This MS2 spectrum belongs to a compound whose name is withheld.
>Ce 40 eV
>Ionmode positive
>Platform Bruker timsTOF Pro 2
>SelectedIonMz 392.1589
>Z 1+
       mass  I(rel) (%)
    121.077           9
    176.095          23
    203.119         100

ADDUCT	[M+H]+
NEUTRAL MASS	391.1508
PRECURSOR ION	C20H21F3N3O2+
FRAGMENTS	176.095 C10H12N2O+, 121.077 C7H9N2+
FORMULA	C20H20F3N3O2
RDBE	11
GROUPS	amide, lactam, aniline nitrogen, benzene ring, trifluoromethyl
SMILES	CC(Nc1ccc(N2CCCC2=O)cc1)C(=O)Nc1ccccc1C(F)(F)F
